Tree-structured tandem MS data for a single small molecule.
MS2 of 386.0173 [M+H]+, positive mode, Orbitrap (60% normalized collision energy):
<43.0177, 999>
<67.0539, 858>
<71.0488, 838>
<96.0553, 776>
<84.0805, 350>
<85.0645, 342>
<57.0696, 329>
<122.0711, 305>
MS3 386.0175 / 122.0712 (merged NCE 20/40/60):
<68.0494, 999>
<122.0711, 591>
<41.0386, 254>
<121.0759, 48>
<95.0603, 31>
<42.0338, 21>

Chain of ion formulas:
C14H17BrN3O3S+, minus C8H9BrO3S gives C6H8N3+
formula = C14H16BrN3O3S
smiles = C(C1CCCO1)n1cc(NS(=O)(=O)c2cccc(Br)c2)cn1
